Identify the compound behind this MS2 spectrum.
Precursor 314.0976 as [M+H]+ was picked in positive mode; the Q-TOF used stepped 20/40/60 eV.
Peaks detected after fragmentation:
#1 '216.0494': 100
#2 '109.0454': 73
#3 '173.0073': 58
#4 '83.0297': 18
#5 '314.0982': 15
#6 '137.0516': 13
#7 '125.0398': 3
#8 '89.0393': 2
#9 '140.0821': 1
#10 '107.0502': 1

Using [M+H]+, the arithmetic 314.0976 - 1.0073 gives 313.0903 Da for M.
Accurate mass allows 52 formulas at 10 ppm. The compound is C13H16FN3O3S (+2.2 ppm, 7 rings plus double bonds).
Subformula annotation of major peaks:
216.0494 C9H11FNO2S+, loss of C4H6N2O
173.0073 C7H6FO2S+, loss of C6H11N3O
109.0454 C7H6F+, loss of C6H11N3O3S; fluorobenzyl
Fragment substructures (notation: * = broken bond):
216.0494 *CN(C)S(=O)(=O)c1cc(C)ccc1F
173.0073 *S(=O)(=O)c1cc(C)ccc1F
109.0454 *c1cc(C)ccc1F
Pretty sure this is CCc1noc(CN(C)S(=O)(=O)c2cc(C)ccc2F)n1 - formula checks out as C13H16FN3O3S.
